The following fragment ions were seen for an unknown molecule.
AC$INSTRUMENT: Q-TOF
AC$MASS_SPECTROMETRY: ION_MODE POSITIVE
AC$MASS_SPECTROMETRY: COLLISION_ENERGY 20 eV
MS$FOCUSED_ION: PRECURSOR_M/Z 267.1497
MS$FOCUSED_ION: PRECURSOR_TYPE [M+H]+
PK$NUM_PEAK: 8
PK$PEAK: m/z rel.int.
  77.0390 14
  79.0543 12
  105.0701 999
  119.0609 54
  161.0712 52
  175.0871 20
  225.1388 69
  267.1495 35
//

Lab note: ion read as [M+H]+, so M = 267.1497 - 1.0073 = 266.1424 Da.
There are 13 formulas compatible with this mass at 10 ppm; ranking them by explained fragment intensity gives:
C17H18N2O +1.9 ppm, 100%
C14H19FN2O2 -2.4 ppm, 94%
C7H16F2N8O +3.4 ppm, 94%
C10H15FN8 +7.7 ppm, 94%
Formula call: C17H18N2O | +1.9 ppm | RDBE 10
Fragment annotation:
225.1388 C15H17N2+, loss of C2H2O
161.0712 C9H9N2O+, loss of C8H10
119.0609 C7H7N2+, loss of C10H12O
105.0701 C8H9+, loss of C9H10N2O
Substructure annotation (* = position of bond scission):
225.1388 *CN(Cc1cccc(C)c1)c1ccccc1N*
161.0712 *N1CCC(=O)Nc2ccccc21
105.0701 *Cc1cccc(C)c1
The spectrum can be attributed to 5-[(3-methylphenyl)methyl]-2,3,4,5-tetrahydro-1H-1,5-benzodiazepin-2-one, C17H18N2O, Cc1cccc(CN2CCC(=O)Nc3ccccc32)c1.
